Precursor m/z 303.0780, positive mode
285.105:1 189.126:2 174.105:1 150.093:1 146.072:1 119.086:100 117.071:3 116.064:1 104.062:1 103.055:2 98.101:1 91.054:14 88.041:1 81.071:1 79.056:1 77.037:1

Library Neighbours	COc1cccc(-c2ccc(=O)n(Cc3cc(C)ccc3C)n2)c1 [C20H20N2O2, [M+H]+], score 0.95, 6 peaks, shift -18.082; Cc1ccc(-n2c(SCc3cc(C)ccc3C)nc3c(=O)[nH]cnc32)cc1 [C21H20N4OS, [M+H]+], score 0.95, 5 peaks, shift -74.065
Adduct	[M+Na]+
Formula	C13H16N2O3S
Groups	sulfone, benzene ring
Smiles	Cc1ccc(C)c(CS(=O)(=O)Cc2nnc(C)o2)c1
Name	2-{[(2,5-dimethylphenyl)methanesulfonyl]methyl}-5-methyl-1,3,4-oxadiazole
Instrument	Bruker timsTOF Pro 2
Collision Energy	40 eV
Ccs	169.5
